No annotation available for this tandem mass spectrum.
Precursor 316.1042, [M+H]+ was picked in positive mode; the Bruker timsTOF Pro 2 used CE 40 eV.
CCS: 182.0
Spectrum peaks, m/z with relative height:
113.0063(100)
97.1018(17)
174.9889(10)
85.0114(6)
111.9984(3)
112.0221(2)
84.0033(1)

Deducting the [M+H]+ adduct from the precursor gives 316.1042 - 1.0073 = 315.0969 Da.
Accurate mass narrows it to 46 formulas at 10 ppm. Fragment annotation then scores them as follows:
C12H15F2N5OS +1.2 ppm, 100%
C14H21NO3S2 +2.0 ppm, 100%
C10H20F2N3O2PS -4.0 ppm, 100%
C8H22N5O2PS2 +5.3 ppm, 100%
On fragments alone C14H21NO3S2 and C12H15F2N5OS are a draw. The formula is C14H21NO3S2 (+2.0 ppm, RDBE 5).
Assigned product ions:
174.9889 C6H7O2S2+, loss of C8H15NO
97.1018 C7H13+, loss of C7H9NO3S2
85.0114 C4H5S+, loss of C10H17NO3S
Likely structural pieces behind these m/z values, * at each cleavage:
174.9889 *Cc1ccc(S(C)(=O)=O)s1
97.1018 *C1CCC(C)CC1
85.0114 *c1ccc(*)s1
Answer: (1r,4r)-N-[(5-methanesulfonylthiophen-2-yl)methyl]-4-methylcyclohexane-1-carboxamide; C14H21NO3S2; CC1CCC(C(=O)NCc2ccc(S(C)(=O)=O)s2)CC1
